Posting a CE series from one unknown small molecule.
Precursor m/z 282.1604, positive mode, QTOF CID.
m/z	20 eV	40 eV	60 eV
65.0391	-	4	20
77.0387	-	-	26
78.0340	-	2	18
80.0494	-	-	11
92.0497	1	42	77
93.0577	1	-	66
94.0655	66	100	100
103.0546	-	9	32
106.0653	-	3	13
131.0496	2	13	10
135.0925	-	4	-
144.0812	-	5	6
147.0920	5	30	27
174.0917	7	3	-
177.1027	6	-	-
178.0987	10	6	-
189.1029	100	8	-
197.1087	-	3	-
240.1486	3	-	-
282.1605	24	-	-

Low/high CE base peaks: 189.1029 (C11H13N2O+) / 94.0655 (C6H8N+).
Adduct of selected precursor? [M+H]+
MS2 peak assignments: 189.1029 C11H13N2O+, 178.0987 C9H12N3O+, 147.0920 C9H11N2+, 131.0496 C9H7O+, 106.0653 C7H8N+, 103.0546 C8H7+, 94.0655 C6H8N+, 93.0577 C6H7N+
Formula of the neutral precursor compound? C17H19N3O
Structure, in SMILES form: O=C1CC(c2ccccc2)N(Cc2cccnc2)CCN1
What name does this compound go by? 7-phenyl-1-[(pyridin-3-yl)methyl]-1,4-diazepan-5-one
